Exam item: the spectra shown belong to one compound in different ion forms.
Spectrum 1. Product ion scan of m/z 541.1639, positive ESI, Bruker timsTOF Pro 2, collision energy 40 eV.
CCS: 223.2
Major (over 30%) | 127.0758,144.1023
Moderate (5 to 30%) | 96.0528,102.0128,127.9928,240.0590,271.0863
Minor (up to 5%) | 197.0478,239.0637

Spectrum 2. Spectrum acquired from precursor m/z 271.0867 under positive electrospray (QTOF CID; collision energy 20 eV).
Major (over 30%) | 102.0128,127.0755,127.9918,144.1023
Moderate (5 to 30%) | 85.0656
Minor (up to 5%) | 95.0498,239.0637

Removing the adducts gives 270.0783 from 541.1639 as [2M+H]+; 270.0794 from 271.0867 as [M+H]+.
Q: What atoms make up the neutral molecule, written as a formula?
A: C10H14N4O3S
Q: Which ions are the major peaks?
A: from the [2M+H]+ precursor, 271.0863 C10H15N4O3S+, 144.1023 C7H14NO2+, 127.9928 C3H2N3OS+, 102.0128 C2H4N3S+
Q: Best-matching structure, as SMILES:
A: COC(=O)CC1(NC(=O)Nc2nncs2)CCC1
